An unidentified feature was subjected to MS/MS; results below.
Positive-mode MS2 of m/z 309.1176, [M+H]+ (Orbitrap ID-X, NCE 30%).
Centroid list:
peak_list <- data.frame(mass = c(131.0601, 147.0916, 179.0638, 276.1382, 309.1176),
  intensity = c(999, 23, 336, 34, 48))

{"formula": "C17H16N4S", "smiles": "CCn1c(SCc2nc3ccccc3[nH]2)nc2ccccc21"}
